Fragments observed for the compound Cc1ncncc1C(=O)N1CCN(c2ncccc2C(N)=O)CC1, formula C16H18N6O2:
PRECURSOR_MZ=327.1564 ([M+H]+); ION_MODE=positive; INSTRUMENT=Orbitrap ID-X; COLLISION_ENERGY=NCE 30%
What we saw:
121.0397 <24>(C6H5N2O+) 147.0555 <4>(C8H7N2O+) 149.0711 <6>(C8H9N2O+) 164.0821 <29>(C8H10N3O+) 188.0821 <13>(C10H10N3O+) 189.0899 <5> 283.1196 <100> 310.1306 <5>(C16H16N5O2+)
